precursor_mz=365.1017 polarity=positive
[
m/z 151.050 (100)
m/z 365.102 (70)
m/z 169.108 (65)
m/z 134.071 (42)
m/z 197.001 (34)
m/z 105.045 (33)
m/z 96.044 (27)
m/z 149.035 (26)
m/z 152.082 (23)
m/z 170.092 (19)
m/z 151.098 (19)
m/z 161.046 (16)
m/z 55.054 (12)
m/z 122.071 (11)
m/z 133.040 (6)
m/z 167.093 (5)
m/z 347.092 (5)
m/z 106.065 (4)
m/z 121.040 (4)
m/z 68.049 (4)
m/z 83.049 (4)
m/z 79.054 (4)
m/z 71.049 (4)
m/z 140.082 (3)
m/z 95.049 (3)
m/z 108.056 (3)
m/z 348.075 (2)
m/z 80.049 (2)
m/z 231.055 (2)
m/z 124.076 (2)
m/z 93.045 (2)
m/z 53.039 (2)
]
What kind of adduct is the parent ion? [M+H]+. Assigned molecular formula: C14H16N6O4S. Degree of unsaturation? 10. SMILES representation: O=c1[nH]c2ccc(S(=O)(=O)NCc3nc(C4CCCO4)n[nH]3)cc2[nH]1. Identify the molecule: 2-oxo-N-{[5-(oxolan-2-yl)-4H-1,2,4-triazol-3-yl]methyl}-2,3-dihydro-1H-1,3-benzodiazole-5-sulfonamide. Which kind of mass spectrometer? Orbitrap ID-X. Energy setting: merged NCE 20/30/60.
